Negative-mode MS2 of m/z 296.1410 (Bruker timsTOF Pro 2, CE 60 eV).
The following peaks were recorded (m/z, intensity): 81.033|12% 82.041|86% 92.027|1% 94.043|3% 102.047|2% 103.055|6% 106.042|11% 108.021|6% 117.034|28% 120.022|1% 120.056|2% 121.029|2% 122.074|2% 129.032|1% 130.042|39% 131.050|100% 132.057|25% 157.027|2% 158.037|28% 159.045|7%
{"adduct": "[M-H]-", "formula": "C17H19N3O2", "smiles": "N(C(=O)C1CC1c1cccc(OC)c1)c1ccnn1C1CC1"}
